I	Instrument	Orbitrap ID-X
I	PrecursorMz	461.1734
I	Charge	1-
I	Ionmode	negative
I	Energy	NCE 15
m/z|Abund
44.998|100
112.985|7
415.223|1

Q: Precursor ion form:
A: [M+HCOO]-
Q: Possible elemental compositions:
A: C18H21F5N6 (+1.0 ppm), C22H25FN2O5 (+1.1 ppm), C17H28F4N2O3S (-1.2 ppm), C19H38Cl2OS2 (+2.6 ppm); 66 CHNOPSFCl formulas within 5 ppm
Q: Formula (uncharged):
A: C22H25FN2O5
Q: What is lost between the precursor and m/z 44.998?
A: C22H25FN2O5
Q: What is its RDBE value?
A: 11
Q: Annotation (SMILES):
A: CN(CCOc1ccccc1F)C(=O)C1CC(O)CN1C(=O)OCc1ccccc1
